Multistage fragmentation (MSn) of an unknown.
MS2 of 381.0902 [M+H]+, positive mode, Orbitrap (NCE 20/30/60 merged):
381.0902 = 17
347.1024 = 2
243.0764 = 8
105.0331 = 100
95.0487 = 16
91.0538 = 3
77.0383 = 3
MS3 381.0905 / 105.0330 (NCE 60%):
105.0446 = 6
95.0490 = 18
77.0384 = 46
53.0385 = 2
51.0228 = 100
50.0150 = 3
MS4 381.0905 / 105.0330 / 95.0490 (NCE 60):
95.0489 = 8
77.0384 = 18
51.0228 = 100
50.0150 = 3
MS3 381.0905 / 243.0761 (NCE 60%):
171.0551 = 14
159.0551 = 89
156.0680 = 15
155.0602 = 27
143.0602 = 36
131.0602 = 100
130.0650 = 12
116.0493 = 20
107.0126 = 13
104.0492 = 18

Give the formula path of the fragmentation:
C20H17N2O4S+, minus C13H12N2O3S gives C7H5O+
FORMULA	C20H16N2O4S
SMILES	O=C(CSc1nccn(-c2ccc3c(c2)OCCO3)c1=O)c1ccccc1
